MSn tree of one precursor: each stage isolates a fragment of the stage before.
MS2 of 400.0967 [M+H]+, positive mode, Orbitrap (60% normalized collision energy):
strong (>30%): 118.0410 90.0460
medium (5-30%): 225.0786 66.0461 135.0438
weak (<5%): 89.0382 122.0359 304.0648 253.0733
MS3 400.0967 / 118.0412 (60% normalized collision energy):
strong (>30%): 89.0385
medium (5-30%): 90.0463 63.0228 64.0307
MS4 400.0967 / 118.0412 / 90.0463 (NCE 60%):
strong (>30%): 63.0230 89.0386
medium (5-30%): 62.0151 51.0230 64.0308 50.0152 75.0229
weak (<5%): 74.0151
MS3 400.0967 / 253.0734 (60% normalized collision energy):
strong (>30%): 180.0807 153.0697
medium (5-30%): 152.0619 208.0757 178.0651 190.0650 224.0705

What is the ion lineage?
C19H18N3O5S+, minus C11H12N3O4S gives C8H6O+, minus CO gives C7H6+
C19H18N3O5S+, minus C4H7N2O2S gives C15H11NO3+
Which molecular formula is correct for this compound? C19H17N3O5S
Best-matching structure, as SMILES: CS(=O)(=O)c1cc(NC(=O)c2ccc(Cn3cccn3)cc2)cc(C(=O)O)c1
Identity: 3-methanesulfonyl-5-{4-[(1H-pyrazol-1-yl)methyl]benzamido}benzoic acid
